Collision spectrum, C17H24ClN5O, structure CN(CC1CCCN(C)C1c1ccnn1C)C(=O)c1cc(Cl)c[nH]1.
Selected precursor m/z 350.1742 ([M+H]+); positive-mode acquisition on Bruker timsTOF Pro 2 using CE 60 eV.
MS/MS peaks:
110.0966 100 C7H12N+
127.9901 79 C5H3ClNO+
95.0607 53 C5H7N2+
99.9949 26 C4H3ClN+
96.0809 26 C6H10N+
97.0883 22 C6H11N+
94.0649 18 C6H8N+
82.0651 15 C5H8N+
108.0807 11 C7H10N+
135.0920 11 C8H11N2+
119.0607 11 C7H7N2+
133.0760 9 C8H9N2+
149.1078 9 C9H13N2+
161.1076 8 C10H13N2+
95.0728 8 C6H9N+
107.0723 7 C7H9N+
83.0603 7 C4H7N2+
120.0674 7 C7H8N2+
CCS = 185.2
